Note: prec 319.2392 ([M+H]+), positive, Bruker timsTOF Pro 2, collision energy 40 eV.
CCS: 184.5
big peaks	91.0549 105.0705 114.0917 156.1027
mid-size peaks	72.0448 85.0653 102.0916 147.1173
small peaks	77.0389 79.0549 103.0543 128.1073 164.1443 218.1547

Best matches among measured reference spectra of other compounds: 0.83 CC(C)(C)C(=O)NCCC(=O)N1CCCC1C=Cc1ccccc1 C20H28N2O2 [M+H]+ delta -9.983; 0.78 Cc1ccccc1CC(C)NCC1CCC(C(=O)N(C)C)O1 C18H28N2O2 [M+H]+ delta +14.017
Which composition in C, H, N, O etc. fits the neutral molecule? C19H30N2O2
Which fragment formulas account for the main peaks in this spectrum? 156.1027 C8H14NO2+, 147.1173 C11H15+, 114.0917 C6H12NO+, 105.0705 C8H9+, 102.0916 C5H12NO+, 85.0653 C5H9O+, 72.0448 C3H6NO+
The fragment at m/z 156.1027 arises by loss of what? C11H17N
Report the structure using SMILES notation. c1ccccc1C(C)(C)C(C)NC(=O)CCNC(=O)C(C)(C)C
